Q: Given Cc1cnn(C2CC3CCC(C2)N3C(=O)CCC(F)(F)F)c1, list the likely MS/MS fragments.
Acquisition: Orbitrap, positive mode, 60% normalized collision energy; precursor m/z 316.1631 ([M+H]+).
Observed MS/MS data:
#m/z, Intensität
67.054, 11
68.049, 14
91.054, 5
93.070, 9
110.096, 100
